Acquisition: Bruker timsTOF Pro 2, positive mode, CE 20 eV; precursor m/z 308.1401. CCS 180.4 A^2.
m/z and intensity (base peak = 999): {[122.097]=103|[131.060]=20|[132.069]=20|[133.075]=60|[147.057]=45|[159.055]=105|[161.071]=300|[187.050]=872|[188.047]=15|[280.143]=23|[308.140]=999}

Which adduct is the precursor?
[M+H]+
What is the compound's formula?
C18H17N3O2
Annotation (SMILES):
Cc1cc(C)cc(NC(=O)Cn2c(=O)cnc3ccccc32)c1
